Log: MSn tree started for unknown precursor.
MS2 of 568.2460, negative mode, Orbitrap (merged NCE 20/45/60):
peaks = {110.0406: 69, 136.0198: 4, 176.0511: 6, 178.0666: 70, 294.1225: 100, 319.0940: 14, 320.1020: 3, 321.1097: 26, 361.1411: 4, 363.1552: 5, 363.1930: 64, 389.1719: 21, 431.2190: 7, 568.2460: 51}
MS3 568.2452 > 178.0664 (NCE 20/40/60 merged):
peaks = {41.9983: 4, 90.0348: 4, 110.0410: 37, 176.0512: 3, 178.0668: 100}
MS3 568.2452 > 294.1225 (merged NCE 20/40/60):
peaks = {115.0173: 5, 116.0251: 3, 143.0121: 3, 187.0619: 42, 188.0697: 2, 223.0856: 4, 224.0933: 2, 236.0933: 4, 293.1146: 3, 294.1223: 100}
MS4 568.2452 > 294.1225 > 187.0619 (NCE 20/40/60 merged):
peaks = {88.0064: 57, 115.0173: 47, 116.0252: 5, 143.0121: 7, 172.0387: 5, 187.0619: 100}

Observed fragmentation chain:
C31H31FN7O3- -(C14H15FN4O)-> C17H16N3O2-
In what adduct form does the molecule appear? [M-H]-
State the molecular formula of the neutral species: C31H32FN7O3
SMILES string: CN(C)C(=O)c1cc2cnc(Nc3ccc(NC(=O)C4(C(=O)Nc5ccc(F)cc5)CC4)cc3)nc2n1C1CCCC1
Known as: CDK9-IN-8
